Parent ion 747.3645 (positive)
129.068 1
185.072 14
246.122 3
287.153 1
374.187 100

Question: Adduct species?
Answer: [2M+H]+
Question: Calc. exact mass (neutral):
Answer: 373.1790
Question: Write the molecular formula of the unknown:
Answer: C23H23N3O2
Question: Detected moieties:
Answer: amide; benzene ring; morpholine; pyrazole
Question: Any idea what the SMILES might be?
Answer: Cn1cc(-c2ccc(C(=O)N3CCOC4(CCc5ccccc54)C3)cc2)cn1
Question: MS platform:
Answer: Bruker timsTOF Pro 2
Question: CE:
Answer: 40 eV
Question: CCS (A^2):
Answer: 276.3
